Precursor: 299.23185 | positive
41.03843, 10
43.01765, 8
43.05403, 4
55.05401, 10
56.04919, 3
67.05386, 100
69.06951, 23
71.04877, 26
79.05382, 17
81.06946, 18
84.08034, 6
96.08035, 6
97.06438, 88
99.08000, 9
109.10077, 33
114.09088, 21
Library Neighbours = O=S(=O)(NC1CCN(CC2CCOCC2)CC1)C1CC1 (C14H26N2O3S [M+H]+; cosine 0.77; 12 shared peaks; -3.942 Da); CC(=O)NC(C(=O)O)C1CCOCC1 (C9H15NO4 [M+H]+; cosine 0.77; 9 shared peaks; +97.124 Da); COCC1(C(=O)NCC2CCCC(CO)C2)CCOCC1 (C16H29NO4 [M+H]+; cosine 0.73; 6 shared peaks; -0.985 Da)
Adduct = [M+H]+
Formula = C16H30N2O3
Precursor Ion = C16H31N2O3+
Fragments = 109.10077 C8H13+; 97.06438 C6H9O+; 67.05386 C5H7+
Rdbe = 3
Smiles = CCC1(CC)C(NC(=O)C(N)C2CCOCC2)CC1OC
Instrument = Orbitrap ID-X
Collision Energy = NCE 60
